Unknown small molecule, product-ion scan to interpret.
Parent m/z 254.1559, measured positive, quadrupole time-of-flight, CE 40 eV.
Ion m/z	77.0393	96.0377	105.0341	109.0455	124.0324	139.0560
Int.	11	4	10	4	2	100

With [M+H]+ as the ion type, we get M = 254.1559 - 1.0073 = 253.1486.
formula_candidates=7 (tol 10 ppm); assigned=C14H20FNO2; error=+3.2 ppm; rdbe=5
Here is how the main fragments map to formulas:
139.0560 C8H8FO+, loss of C6H13NO
109.0455 C7H6F+, loss of C7H15NO2; fluorobenzyl
96.0377 C6H5F+, loss of C8H16NO2
Substructure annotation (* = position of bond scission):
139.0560 *Cc1ccc(OC)c(F)c1
109.0455 *Cc1ccc(*)c(F)c1
96.0377 *c1ccc(*)c(F)c1
With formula C14H20FNO2, the structure that explains the spectrum is COc1ccc(CNC(C)C2CCCO2)cc1F.
